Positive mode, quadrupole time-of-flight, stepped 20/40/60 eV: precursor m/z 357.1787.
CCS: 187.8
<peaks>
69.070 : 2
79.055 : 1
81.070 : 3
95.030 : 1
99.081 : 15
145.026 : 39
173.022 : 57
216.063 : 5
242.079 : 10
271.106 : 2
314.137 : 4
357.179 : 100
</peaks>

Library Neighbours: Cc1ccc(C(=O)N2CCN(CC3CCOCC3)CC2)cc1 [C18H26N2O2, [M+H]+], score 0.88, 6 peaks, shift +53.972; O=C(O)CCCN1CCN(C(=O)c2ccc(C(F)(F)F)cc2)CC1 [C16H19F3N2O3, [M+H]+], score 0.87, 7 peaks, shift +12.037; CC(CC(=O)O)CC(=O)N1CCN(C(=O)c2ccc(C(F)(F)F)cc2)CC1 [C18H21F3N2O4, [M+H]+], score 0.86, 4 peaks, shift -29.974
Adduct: [M+H]+
Formula: C18H23F3N2O2
Groups: amide; tertiary amine; benzene ring; piperazine; trifluoromethyl
Smiles: N1(C(=O)c2ccc(C(F)(F)F)cc2)CCN(CC2CCOCC2)CC1
